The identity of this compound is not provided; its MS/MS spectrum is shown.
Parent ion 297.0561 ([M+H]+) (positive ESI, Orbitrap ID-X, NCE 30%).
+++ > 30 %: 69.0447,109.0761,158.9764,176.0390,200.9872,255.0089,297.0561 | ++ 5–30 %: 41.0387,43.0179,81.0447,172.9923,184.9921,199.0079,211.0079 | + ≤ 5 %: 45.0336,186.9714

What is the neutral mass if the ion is [M+H]+? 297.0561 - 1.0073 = 296.0488 Da.
32 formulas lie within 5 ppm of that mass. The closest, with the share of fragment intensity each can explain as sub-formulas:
C8H11F2N4O4P +0.8 ppm, 100%
C10H15ClFN2O3P -1.6 ppm, 90%
C14H14Cl2N2O +1.7 ppm, 100%
C13H14ClN2O2P +2.3 ppm, 100%
C9H13FN2O6S +3.3 ppm, 83%
Fragment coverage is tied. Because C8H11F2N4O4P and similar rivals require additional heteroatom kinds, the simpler C14H14Cl2N2O is chosen (+1.7 ppm; RDBE 8).
Subformula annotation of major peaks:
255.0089 C11H9Cl2N2O+, loss of C3H6
200.9872 C9H7Cl2O+, loss of C5H8N2
176.0390 C11H9Cl+, loss of C3H6ClN2O
158.9764 C7H5Cl2+, loss of C7H10N2O
109.0761 C6H9N2+, loss of C8H6Cl2O
69.0447 C3H5N2+, loss of C11H10Cl2O
41.0387 C3H5+, loss of C11H10Cl2N2O
NP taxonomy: Alkaloids; Histidine alkaloids; Imidazole alkaloids
What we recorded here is Enilconazole, with formula C14H14Cl2N2O and SMILES C=CCOC(Cn1ccnc1)c1ccc(Cl)cc1Cl.
